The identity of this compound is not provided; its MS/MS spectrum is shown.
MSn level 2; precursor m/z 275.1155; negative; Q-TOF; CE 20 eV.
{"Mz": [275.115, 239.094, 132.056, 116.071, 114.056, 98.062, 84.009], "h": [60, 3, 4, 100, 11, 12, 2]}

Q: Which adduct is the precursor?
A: [M-H]-
Q: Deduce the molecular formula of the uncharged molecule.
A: C13H16N4O3
Q: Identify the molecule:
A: 4-hydroxy-2-(hydroxymethyl)-N-{pyrazolo[1,5-a]pyridin-3-yl}pyrrolidine-1-carboxamide
Q: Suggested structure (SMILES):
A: O=C(Nc1cnn2ccccc12)N1CC(O)CC1CO
